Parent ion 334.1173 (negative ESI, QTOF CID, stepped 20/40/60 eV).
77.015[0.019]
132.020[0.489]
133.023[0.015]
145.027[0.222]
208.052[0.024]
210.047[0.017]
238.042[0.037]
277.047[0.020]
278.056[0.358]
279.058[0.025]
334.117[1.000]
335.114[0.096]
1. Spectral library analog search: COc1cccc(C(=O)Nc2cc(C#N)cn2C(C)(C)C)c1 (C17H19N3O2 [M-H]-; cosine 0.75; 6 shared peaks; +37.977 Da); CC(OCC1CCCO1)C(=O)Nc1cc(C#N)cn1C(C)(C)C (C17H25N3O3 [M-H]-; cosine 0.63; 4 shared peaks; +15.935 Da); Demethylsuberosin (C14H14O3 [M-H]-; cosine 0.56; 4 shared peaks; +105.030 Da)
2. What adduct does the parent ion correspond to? [M-H]-
3. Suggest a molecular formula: C17H16F3N3O
4. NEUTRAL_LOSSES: C4H8 (butene) to 278.056
5. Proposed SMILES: CC(C)(C)n1cc(C#N)cc1NC(=O)c1ccccc1C(F)(F)F
